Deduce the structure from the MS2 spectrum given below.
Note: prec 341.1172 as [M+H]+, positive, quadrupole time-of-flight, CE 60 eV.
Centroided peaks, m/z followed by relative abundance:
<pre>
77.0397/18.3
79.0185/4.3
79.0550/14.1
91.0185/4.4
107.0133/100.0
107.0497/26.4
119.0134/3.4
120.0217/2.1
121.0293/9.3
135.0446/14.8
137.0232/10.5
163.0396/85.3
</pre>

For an [M+H]+ ion, the uncharged species has mass 341.1172 - 1.0073 = 340.1099 Da.
Elemental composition C15H20N2O5S (+1.9 ppm, RDBE 7), picked from 83 formulas within 10 ppm.
Main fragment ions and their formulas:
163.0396 C9H7O3+, loss of C6H14N2O2S
135.0446 C8H7O2+, loss of C7H14N2O3S
107.0497 C7H7O+, loss of C8H14N2O4S
107.0133 C6H3O2+, loss of C9H18N2O3S
77.0397 C6H5+, loss of C9H16N2O5S; phenyl
Suggested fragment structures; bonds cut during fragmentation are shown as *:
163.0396 *C(=O)c1cccc2c1OCCO2
135.0446 *c1cccc2c1OCCO2
Compound: CC1CN(C(=O)c2cccc3c2OCCO3)CCN1S(C)(=O)=O; Formula: C15H20N2O5S
